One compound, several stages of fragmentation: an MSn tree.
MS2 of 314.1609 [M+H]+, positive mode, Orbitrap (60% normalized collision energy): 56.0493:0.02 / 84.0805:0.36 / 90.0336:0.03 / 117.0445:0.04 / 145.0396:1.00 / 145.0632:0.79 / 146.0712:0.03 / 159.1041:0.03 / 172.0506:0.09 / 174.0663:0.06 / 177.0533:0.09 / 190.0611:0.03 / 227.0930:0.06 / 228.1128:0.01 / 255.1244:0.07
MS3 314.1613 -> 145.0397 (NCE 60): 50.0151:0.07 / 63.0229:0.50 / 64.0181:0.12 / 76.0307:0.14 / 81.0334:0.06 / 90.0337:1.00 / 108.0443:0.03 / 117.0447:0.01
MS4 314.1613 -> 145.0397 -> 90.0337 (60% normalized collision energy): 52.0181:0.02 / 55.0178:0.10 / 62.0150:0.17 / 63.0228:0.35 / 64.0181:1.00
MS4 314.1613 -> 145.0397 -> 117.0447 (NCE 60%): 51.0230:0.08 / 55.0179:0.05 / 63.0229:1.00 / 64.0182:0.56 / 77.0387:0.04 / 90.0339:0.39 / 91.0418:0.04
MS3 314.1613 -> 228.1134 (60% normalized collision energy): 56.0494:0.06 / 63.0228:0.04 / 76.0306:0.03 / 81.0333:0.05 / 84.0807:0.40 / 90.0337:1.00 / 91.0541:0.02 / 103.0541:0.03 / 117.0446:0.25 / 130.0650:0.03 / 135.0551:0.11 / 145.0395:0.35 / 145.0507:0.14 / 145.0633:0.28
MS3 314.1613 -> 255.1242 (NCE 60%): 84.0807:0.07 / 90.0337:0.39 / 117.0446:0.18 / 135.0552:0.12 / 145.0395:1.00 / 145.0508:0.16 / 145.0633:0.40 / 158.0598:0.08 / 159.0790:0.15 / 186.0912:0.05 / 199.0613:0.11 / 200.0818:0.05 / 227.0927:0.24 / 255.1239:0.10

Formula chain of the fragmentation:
C16H20N5O2+ -(C3H6N2O)-> C13H14N3O+
C16H20N5O2+ -(C2H5NO)-> C14H15N4O+
FORMULA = C16H19N5O2
SMILES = CNC(=O)C1CCCCN1C(=O)c1ccc(-n2cnnc2)cc1
